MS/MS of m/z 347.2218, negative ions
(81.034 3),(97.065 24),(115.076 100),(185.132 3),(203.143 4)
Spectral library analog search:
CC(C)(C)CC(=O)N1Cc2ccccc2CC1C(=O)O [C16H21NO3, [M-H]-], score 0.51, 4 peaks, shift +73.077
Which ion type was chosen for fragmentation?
[M-H]-
Which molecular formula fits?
C21H32O4
Note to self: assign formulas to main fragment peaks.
203.143 C14H19O-, 115.076 C6H11O2-, 97.065 C6H9O-
Lost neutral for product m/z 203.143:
C7H12O3
Chemical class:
Sesquiterpenoids
Elucidated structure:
C=C(C(=O)O)C1CC(OC(=O)CC(C)CC)C2(C)CCCC(=C)C2C1
Instrument:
Orbitrap ID-X
Collision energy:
60% (normalized)
